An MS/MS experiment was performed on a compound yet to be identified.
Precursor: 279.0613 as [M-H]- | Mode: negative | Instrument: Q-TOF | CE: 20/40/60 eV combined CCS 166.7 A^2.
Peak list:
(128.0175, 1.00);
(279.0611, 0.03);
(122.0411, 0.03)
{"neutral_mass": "280.0682", "precursor_ion": "C13H12FN2O2S-", "fragments": "128.0175 C5H6NOS-; 122.0411 C7H5FN-", "formula": "C13H13FN2O2S", "rdbe": "8", "groups": "amide; methoxy; benzene ring; thiazole; aryl fluoride", "smiles": "COCc1ncc(C(=O)NCc2ccc(F)cc2)s1"}
